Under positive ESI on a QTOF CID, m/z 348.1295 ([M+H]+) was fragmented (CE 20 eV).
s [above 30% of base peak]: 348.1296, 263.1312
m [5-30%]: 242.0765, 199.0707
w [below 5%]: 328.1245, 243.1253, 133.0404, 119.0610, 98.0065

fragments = 263.1312 C13H16FN4O+, 242.0765 C10H13FN3OS+, 199.0707 C9H12FN2S+
formula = C16H18FN5OS
rdbe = 10
smiles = Cn1cc(C#N)cc1C(=O)NCC1CC(F)CN1Cc1nccs1
